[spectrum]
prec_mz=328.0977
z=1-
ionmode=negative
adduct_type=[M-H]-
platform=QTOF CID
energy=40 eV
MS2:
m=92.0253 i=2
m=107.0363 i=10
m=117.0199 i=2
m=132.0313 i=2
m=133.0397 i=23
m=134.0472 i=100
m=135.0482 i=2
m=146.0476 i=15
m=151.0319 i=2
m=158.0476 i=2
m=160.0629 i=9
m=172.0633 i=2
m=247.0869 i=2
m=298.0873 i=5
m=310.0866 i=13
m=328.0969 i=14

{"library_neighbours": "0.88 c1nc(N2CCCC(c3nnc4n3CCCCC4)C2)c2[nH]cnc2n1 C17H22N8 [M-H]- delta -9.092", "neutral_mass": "329.1043", "formula": "C16H16ClN5O", "neutral_losses": "H2O (water) to 310.0866", "diagnostic_ions": "134.0472 = deprotonated adenine", "smiles": "OCC1CN(c2ncnc3nc[nH]c23)CC1c1ccc(Cl)cc1", "name": "[(3S,4R)-4-(4-chlorophenyl)-1-(7H-purin-6-yl)pyrrolidin-3-yl]methanol"}
